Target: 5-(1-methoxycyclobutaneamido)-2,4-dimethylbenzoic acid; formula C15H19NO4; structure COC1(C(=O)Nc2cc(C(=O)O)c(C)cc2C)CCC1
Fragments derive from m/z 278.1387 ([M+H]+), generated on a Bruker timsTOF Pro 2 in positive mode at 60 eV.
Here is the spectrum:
{77.0388, 100.0}(C6H5+) {130.0658, 76.5}(C9H8N+) {91.0546, 70.3}(C7H7+) {144.0812, 60.0}(C10H10N+) {103.0545, 47.6}(C8H7+) {156.0815, 44.0}(C11H10N+) {143.0734, 41.3}(C10H9N+) {118.0653, 41.0}(C8H8N+) {105.0702, 37.4}(C8H9+) {158.0971, 36.1}(C11H12N+) {136.0760, 33.9}(C8H10NO+) {117.0575, 33.6}(C8H7N+)
